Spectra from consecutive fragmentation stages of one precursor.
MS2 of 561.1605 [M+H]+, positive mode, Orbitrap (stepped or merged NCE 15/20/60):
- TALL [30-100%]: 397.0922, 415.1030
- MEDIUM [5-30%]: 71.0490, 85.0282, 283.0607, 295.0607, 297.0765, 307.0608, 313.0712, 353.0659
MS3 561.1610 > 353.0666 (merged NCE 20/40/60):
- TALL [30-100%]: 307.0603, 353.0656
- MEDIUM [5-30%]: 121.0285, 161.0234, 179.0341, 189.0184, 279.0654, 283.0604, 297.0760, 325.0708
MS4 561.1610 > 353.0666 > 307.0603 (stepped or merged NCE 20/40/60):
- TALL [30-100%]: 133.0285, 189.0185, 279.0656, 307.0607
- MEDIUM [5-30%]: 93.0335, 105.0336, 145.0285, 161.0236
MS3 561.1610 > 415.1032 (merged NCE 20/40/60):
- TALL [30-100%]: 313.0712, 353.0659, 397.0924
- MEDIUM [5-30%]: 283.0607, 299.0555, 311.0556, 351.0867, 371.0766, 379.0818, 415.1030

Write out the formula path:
C27H29O13+ -(C8H16O6)-> C19H13O7+ -(CH2O2)-> C18H11O5+
C27H29O13+ -(C6H10O4)-> C21H19O9+
1. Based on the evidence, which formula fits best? C27H28O13
2. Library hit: Apimaysin
3. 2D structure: CC1OC(c2c(O)cc3oc(-c4ccc(O)cc4)cc(=O)c3c2O)C(OC2OC(C)C(O)C(O)C2O)C(O)C1=O
4. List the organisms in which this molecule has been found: Zea mays
